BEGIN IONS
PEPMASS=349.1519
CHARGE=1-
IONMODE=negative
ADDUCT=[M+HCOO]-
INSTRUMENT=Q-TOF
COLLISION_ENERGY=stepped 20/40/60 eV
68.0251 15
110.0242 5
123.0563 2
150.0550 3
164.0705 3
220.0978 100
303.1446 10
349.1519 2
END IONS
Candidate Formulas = C15H20N4O3 (+0.5 ppm), C9H21N8O2P (+3.9 ppm), C10H20F4N4O2 (+4.8 ppm), C11H16N10O (+9.3 ppm); 21 CHNOPSFCl formulas within 10 ppm
Formula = C15H20N4O3
Fragments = 303.1446 C15H19N4O3-, 220.0978 C12H14NO3-, 150.0550 C8H8NO2-, 110.0242 C5H4NO2-, 68.0251 C2H2N3-
Neutral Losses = CH2O2 (formic acid from the adduct) to 303.1446
Groups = amide, alcohol, pyrrolidine, furan
Smiles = CC(C)c1occc1C(=O)N1CCC(O)(Cn2ccnn2)C1
Name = 1-[2-(propan-2-yl)furan-3-carbonyl]-3-[(1H-1,2,3-triazol-1-yl)methyl]pyrrolidin-3-ol
